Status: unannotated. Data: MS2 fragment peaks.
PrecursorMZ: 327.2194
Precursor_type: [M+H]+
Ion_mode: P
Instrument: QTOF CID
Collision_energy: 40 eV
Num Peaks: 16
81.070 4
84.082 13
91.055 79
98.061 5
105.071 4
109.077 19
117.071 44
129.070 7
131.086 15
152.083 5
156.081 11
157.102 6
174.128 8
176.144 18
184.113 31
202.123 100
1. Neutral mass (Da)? 326.2107
2. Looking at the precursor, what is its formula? C19H27N4O+
3. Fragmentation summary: 202.123 C13H16NO+; 184.113 C13H14N+; 176.144 C12H18N+; 131.086 C10H11+; 117.071 C9H9+; 109.077 C6H9N2+; 91.055 C7H7+; 84.082 C5H10N+
4. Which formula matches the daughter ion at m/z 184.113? C13H14N+
5. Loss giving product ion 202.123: C6H11N3
6. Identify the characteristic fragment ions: 91.055 = benzyl/tropylium; 84.082 = tetrahydropyridinium (piperidine type)
7. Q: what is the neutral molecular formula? C19H26N4O
8. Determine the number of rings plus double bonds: 9
9. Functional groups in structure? urea, benzene ring, piperidine, pyrazole
10. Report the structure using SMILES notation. Cn1cc(CCNC(=O)N2CCCCC2Cc2ccccc2)cn1
